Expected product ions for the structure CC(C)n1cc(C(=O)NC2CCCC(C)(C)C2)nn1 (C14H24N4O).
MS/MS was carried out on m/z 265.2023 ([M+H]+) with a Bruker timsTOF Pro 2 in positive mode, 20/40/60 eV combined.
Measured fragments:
68.014 [2], 82.065 [3], 84.081 [7], 85.040 [15], 96.020 [14], 99.092 [2], 111.117 [8], 113.046 [9], 127.087 [10], 138.067 [28], 150.128 [3], 155.093 [100], 195.150 [3], 209.202 [6], 237.197 [3], 265.203 [24]
